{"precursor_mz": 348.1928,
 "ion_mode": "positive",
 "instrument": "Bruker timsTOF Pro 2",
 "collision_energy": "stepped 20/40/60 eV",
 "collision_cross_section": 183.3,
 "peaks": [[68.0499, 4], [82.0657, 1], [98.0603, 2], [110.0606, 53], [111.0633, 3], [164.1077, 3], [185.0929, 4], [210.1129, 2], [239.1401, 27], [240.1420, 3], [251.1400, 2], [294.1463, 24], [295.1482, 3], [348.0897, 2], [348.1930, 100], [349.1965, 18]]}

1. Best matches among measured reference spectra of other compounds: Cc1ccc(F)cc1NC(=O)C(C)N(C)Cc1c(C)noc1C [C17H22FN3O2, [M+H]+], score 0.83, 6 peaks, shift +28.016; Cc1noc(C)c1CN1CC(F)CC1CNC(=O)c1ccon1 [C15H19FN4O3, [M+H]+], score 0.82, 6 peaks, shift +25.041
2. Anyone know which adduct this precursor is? [M+H]+
3. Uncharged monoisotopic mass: 347.1845
4. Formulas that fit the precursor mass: C19H21N7 (-0.9 ppm), C18H25N3O4 (+2.9 ppm), C18H25F4NO (-4.9 ppm); 35 CHNOPSFCl formulas within 10 ppm
5. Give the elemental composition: C18H25N3O4
6. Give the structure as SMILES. Cc1noc(C)c1CN(Cc1c(C)noc1C)C(=O)COCC1CC1
7. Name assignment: 2-(cyclopropylmethoxy)-N,N-bis[(3,5-dimethyl-1,2-oxazol-4-yl)methyl]acetamide
